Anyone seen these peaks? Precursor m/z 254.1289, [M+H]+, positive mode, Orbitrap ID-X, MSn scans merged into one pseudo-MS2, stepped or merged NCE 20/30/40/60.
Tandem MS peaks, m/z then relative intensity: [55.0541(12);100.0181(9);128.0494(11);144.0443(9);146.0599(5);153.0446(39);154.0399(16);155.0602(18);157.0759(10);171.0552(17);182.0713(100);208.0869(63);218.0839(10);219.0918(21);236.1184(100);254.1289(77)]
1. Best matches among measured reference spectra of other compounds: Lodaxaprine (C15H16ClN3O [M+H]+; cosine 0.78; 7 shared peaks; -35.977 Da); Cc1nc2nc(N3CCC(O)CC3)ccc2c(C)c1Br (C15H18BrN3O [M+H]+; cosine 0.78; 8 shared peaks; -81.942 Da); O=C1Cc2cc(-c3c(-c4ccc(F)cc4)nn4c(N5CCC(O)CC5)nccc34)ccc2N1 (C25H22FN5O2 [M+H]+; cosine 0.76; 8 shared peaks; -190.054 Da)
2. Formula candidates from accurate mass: C15H15N3O (+0.4 ppm), C7H17ClFN7 (-0.7 ppm), C7H19N5O3S (+3.0 ppm); 4 CHNOPSFCl formulas within 5 ppm
3. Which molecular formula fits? C15H15N3O
4. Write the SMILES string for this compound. N#Cc1cc2ccccc2nc1N1CCC(O)CC1
